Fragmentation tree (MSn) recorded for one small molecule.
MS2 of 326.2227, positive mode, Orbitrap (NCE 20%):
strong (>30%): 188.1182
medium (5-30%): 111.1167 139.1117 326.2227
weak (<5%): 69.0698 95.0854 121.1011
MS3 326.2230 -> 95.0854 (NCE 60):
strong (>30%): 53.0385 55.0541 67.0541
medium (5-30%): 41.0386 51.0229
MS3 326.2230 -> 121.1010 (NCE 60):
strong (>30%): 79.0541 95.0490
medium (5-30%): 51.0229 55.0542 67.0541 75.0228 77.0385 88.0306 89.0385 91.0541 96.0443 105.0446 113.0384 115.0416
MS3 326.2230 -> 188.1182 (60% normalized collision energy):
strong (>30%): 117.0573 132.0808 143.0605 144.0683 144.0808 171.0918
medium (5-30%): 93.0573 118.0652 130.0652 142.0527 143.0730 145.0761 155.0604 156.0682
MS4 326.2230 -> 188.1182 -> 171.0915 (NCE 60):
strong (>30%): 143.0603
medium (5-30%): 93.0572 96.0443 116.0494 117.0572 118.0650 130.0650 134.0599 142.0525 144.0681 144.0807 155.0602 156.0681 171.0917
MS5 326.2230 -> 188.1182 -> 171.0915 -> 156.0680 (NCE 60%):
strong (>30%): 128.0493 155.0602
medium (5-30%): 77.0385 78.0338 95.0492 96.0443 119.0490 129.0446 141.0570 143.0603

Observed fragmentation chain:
C20H28N3O+ -(C13H17N3O)-> C7H11+
C20H28N3O+ -(C11H15N3O)-> C9H13+
C20H28N3O+ -(C9H14O)-> C11H14N3+ -(H3N)-> C11H11N2+ -(CH3)-> C10H8N2+
PRECURSOR_TYPE: [M+H]+
State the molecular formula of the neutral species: C20H27N3O
Structure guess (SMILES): CC1CCCCC1CC(=O)N1CCC(C#N)(c2ccccn2)CC1
